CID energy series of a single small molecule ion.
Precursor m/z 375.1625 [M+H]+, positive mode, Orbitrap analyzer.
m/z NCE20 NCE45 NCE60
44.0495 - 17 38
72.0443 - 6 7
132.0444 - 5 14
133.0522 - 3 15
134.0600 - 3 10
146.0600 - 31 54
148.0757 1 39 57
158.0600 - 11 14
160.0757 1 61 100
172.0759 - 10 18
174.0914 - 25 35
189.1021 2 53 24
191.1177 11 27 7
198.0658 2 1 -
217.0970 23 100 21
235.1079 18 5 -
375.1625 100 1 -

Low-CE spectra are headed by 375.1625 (C19H21F2N4O2+); high-CE spectra are headed by 160.0757 (C10H10NO+).
- What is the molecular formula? C19H20F2N4O2
- Suggested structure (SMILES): CC(NC(=O)N1CC2CC(C1)c1cccc(=O)n1C2)c1c(F)cncc1F
